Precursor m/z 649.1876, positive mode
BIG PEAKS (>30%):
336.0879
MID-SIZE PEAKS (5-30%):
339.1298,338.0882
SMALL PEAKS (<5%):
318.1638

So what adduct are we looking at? [2M+Na]+. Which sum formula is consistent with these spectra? C14H19NO5S. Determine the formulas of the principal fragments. 336.0879 C14H19NNaO5S+. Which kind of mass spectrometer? Bruker timsTOF Pro 2. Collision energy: 20 eV. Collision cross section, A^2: 244.8.
